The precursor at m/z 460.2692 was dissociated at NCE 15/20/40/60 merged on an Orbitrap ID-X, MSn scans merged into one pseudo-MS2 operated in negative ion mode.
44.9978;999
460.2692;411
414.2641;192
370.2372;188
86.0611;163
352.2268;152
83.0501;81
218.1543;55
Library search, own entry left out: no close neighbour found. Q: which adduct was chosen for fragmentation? [M+HCOO]-. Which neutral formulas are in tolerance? C20H37F4NO3 (+0.1 ppm), C20H38ClN5O2 (-1.0 ppm), C15H35F2N7O4 (-2.1 ppm), C25H37NO4 (-3.0 ppm), C16H39FN5O4P (-3.3 ppm); 19 CHNOPSFCl formulas within 5 ppm. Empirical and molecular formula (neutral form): C25H37NO4. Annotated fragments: 414.2641 C25H36NO4-, 370.2372 C23H32NO3-, 352.2268 C23H30NO2-, 86.0611 C4H8NO-, 83.0501 C5H7O-. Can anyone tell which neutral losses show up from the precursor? CH2O2 (formic acid from the adduct) to 414.2641. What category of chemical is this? Lipids and lipid-like molecules > Fatty Acyls > Eicosanoids. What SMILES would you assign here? CCNC(=O)CCCC=CCC1C(O)CC(O)C1C=CC(O)CCc1ccccc1. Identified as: Bimatoprost.
